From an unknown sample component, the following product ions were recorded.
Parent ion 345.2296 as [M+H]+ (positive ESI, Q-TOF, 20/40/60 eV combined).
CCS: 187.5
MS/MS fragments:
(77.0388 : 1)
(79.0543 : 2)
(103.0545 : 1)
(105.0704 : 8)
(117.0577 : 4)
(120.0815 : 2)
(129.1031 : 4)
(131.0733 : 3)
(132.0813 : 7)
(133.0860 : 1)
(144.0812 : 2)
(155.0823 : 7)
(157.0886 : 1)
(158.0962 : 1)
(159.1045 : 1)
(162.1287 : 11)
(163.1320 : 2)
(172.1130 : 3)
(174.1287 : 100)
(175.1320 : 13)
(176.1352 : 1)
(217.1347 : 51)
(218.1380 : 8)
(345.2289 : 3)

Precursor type [M+H]+; M(neutral) = 345.2296 - 1.0073 = 344.2223 Da.
Within 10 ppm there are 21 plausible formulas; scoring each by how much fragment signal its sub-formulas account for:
C19H28N4O2 +3.2 ppm, 94%
C9H26F2N10O2 +4.3 ppm, 79%
C12H25FN10O +7.7 ppm, 83%
Discriminating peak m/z 155.0823: C19H28N4O2 explains as C7H11N2O2+; C12H25FN10O has no candidate.
In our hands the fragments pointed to C19H28N4O2: +3.2 ppm, RDBE 8.
Subformula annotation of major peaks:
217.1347 C13H17N2O+, loss of C6H12N2O
174.1287 C12H16N+, loss of C7H13N3O2
172.1130 C12H14N+, loss of C7H15N3O2
162.1287 C11H16N+, loss of C8H13N3O2
155.0823 C7H11N2O2+, loss of C12H18N2
132.0813 C9H10N+, loss of C10H19N3O2
129.1031 C6H13N2O+, loss of C13H16N2O
117.0577 C8H7N+, loss of C11H22N3O2
105.0704 C8H9+, loss of C11H20N4O2
For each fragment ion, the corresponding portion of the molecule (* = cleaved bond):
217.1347 *C(=O)NCc1ccc(C)cc1N1CCCC1
174.1287 *Cc1ccc(C)cc1N1CCCC1
172.1130 *Cc1ccc(C)cc1N1CCCC1
162.1287 *c1ccc(C)cc1N1CCCC1
Identified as Cc1ccc(CNC(=O)NCC(=O)N2CCCC2)c(N2CCCC2)c1 (molecular formula C19H28N4O2).
